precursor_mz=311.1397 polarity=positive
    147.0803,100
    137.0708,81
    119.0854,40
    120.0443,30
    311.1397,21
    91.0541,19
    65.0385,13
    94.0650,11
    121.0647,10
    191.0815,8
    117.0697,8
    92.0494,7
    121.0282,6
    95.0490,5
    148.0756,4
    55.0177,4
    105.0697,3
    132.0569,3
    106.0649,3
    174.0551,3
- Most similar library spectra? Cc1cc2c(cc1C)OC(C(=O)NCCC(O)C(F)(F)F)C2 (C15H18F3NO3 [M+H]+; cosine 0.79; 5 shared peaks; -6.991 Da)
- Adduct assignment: [M+H]+
- Formula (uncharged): C18H18N2O3
- Which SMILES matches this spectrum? c1cc(NC(=O)C2CCc3cc(C)ccc3O2)ccc1C(N)=O
- Identified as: N-(4-carbamoylphenyl)-6-methyl-3,4-dihydro-2H-1-benzopyran-2-carboxamide
- Instrument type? Orbitrap ID-X, MSn scans merged into one pseudo-MS2
- Collision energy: stepped or merged NCE 20/30/40/60
